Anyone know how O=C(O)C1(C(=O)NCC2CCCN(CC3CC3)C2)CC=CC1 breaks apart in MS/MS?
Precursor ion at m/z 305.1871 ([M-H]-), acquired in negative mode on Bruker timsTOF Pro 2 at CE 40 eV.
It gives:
data = [(65.0387, 17, "C5H5-"), (110.0599, 7, "C6H8NO-"), (259.1814, 100, "C16H23N2O-"), (260.1794, 2), (261.2003, 8, "C16H25N2O-")]
CCS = 189.6
